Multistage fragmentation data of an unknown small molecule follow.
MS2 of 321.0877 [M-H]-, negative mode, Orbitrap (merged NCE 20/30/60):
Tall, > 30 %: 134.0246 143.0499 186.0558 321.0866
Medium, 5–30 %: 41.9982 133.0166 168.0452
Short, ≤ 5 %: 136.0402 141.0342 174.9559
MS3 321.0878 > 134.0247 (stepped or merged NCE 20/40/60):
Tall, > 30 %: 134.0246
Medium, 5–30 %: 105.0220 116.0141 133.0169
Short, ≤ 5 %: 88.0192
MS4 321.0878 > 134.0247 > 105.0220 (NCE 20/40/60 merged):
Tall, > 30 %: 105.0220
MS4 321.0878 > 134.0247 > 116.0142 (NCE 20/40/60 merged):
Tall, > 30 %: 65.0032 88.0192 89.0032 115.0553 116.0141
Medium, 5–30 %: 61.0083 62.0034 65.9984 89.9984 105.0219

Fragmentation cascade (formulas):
C18H13N2O4- -(C11H9NO2)-> C7H4NO2- -(CHO)-> C6H3NO-
C18H13N2O4- -(C11H9NO2)-> C7H4NO2- -(H2O)-> C7H2NO-
{"formula": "C18H14N2O4", "name": "Dynasore", "smiles": "O=C(NN=Cc1ccc(O)c(O)c1)c1cc2ccccc2cc1O"}
